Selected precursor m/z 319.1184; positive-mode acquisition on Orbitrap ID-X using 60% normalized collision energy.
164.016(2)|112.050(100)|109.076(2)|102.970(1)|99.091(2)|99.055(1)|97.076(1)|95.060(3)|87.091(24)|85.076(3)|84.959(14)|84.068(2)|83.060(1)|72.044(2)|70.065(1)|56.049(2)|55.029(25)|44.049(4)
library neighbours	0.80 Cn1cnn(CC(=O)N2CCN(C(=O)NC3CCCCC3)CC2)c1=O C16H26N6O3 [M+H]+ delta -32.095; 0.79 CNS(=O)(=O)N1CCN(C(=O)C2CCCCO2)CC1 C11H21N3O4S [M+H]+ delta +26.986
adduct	[M+H]+
formula	C10H18N6O4S
smiles	n1cn(C)c(=O)n1CC(=O)N1CCN(S(=O)(=O)NC)CC1
